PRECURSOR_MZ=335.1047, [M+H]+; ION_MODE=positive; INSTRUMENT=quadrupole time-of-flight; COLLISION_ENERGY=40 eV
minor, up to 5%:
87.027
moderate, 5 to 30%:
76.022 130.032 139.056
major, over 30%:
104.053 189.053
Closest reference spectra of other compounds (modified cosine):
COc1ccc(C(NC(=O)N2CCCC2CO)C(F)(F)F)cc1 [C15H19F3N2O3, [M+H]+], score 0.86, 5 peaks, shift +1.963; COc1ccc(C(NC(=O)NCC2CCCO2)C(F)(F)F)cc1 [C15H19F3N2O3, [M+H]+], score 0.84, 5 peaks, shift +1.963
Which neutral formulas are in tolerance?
C20H10N6 (+2.2 ppm), C14H17F3N2O2S (+3.4 ppm), C16H15F5O2 (-5.4 ppm), C15H23ClO4S (-9.4 ppm); 88 CHNOPSFCl formulas within 10 ppm
MolecularFormula:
C14H17F3N2O2S
Fragment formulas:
189.053 C9H8F3O+; 130.032 C5H8NOS+; 104.053 C4H10NS+; 76.022 C2H6NS+
Deduced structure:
COc1ccc(C(NC(=O)N2CCSCC2)C(F)(F)F)cc1
